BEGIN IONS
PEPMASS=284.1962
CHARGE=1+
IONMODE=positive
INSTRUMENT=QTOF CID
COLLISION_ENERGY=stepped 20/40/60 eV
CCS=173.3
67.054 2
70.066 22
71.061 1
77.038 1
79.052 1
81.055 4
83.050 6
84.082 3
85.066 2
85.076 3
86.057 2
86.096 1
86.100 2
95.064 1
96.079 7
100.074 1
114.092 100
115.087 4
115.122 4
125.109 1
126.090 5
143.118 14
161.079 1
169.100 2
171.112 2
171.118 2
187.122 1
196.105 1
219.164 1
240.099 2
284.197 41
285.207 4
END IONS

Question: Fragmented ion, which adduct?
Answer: [M+H]+
Question: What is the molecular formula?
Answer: C14H25N3O3
Question: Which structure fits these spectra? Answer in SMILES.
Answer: CN1CCN(C(=O)CNCC2CCCO2)C(C)(C)C1=O
